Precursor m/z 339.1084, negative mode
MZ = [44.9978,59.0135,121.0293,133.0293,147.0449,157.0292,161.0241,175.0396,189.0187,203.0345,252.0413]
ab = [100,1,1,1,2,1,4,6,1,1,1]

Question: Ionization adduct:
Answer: [M+HCOO]-
Question: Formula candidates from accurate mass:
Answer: C15H18O6 (-0.5 ppm), C9H19N4O5P (+3.0 ppm), C10H18F4O5 (+3.9 ppm); 18 CHNOPSFCl formulas within 5 ppm
Question: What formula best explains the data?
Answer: C15H18O6
Question: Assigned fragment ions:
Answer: 175.0396 C10H7O3-, 161.0241 C9H5O3-
Question: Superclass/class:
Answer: Phenylpropanoids and polyketides / Coumarins and derivatives
Question: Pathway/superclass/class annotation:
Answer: Shikimates and Phenylpropanoids / Coumarins / Simple coumarins
Question: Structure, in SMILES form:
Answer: O=c1ccc2cc(C(O)C(O)C(C)(C)O)c(OC)cc2o1
Question: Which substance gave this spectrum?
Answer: Angelitriol
Question: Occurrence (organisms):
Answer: Angelica pubescens
Question: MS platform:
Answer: Orbitrap ID-X
Question: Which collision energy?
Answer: NCE 60%
